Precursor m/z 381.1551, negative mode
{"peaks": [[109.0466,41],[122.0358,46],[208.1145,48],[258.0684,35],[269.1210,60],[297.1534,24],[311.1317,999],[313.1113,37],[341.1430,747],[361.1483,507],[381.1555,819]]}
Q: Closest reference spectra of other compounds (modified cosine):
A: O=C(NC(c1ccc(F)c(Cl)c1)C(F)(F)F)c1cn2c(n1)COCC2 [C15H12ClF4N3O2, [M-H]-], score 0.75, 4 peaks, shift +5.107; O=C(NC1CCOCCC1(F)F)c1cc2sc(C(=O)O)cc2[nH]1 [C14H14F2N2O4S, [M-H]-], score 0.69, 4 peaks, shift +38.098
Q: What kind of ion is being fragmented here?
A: [M-H]-
Q: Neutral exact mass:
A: 382.1617
Q: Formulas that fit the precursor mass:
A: C18H21F3N4O2 (+1.9 ppm), C14H17F3N10 (+8.9 ppm), C16H30O8S (-9.8 ppm), C12H26F4N4O3S (-9.9 ppm); 96 CHNOPSFCl formulas within 10 ppm
Q: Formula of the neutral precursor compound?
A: C18H21F3N4O2
Q: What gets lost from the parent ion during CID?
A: FH (hydrogen fluoride) to 361.1483
Q: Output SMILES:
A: Cn1ncc(NC(=O)N2CCC(CO)(Cc3ccc(F)cc3)C2)c1C(F)F
Q: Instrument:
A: Bruker timsTOF Pro 2
Q: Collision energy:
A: 20 eV
Q: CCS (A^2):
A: 188.8
